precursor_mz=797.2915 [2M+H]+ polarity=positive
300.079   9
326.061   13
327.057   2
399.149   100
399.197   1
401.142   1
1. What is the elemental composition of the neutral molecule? C20H22N4O3S
2. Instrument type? Bruker timsTOF Pro 2
3. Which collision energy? 60 eV
4. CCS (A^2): 221.4
